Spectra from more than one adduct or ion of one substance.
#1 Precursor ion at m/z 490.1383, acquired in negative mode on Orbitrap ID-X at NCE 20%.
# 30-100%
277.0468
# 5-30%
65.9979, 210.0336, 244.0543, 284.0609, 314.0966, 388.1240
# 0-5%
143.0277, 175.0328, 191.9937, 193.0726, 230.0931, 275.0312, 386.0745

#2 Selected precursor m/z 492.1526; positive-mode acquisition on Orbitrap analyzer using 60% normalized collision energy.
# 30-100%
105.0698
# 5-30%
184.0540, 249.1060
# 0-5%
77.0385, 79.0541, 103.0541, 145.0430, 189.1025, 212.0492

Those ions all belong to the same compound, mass 491.1456 from 490.1383 as [M-H]-, 491.1453 from 492.1526 as [M+H]+.
{"formula": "C25H25N5O2S2", "fragments": "from the [M-H]- precursor, 314.0966 C16H16N3O2S-, 277.0468 C13H13N2OS2-, 244.0543 C12H10N3OS-, 210.0336 C8H8N3O2S-", "smiles": "c1sc(NC(=O)C(CC)Sc2nc(=O)cc(N)n2CCc2ccccc2)nc1-c1ccccc1"}
